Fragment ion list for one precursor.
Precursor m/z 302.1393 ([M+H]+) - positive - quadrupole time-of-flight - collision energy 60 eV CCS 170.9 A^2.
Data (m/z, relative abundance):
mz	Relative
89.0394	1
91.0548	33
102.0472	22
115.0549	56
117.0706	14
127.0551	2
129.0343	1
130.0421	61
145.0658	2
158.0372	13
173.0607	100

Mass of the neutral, [M+H]+ basis: 302.1393 - 1.0073 = 301.1320 Da
At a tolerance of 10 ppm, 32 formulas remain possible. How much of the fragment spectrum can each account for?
C8H21FN5O4P +1.7 ppm, 65%
C17H19NO4 +2.0 ppm, 100%
C10H16FN7O3 +7.2 ppm, 99%
C12H17F2N5O2 -10.0 ppm, 66%
Going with C17H19NO4 here - most fragments fit it, +2.0 ppm off, RDBE 9.
Candidate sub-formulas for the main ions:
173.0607 C11H9O2+, loss of C6H11NO2
130.0421 C9H6O+, loss of C8H14NO3
115.0549 C9H7+, loss of C8H13NO4
102.0472 C8H6+, loss of C9H14NO4
91.0548 C7H7+, loss of C10H13NO4; benzyl/tropylium
Proposed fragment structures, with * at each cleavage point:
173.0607 *C(=O)c1coc2ccc(CC)cc12
130.0421 *Cc1ccc2occ(*)c2c1
Assigned: 1-(5-ethyl-1-benzofuran-3-carbonyl)piperidine-3-carboxylic acid / C17H19NO4 / CCc1ccc2occ(C(=O)N3CCCC(C(=O)O)C3)c2c1
